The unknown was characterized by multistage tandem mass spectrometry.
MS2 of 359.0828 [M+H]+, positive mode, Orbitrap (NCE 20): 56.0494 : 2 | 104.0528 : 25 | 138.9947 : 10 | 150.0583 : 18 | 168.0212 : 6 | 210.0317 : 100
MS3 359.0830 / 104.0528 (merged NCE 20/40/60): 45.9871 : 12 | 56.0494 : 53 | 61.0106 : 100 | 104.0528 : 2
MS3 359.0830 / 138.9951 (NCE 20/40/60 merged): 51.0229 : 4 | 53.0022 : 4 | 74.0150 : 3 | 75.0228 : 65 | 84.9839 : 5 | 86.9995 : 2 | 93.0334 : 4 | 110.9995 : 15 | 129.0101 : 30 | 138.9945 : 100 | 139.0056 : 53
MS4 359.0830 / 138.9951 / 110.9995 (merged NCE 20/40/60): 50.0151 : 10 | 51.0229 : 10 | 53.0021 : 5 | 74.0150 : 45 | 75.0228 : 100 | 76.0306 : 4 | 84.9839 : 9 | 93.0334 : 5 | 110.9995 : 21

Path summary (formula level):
C15H20ClN2O4S+, minus C11H10ClNO4 gives C4H10NS+
C15H20ClN2O4S+, minus C8H16N2O3S gives C7H4ClO+, minus CO gives C6H4Cl+
formula: C15H19ClN2O4S
smiles: CSCCC(NC(=O)CCNC(=O)c1ccc(Cl)cc1)C(=O)O
